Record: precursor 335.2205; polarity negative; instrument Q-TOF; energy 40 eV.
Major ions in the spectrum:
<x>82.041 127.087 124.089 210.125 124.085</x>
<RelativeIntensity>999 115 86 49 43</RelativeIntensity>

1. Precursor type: [M-H]-
2. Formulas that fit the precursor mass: C16H28N6O2 (+1.2 ppm), C13H29FN6O3 (-2.2 ppm), C16H33FN2O2S (+9.2 ppm); 19 CHNOPSFCl formulas within 10 ppm
3. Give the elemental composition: C16H28N6O2
4. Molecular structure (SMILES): CC(C)n1nccc1NC(=O)NCCCN1CCC(C(N)=O)CC1
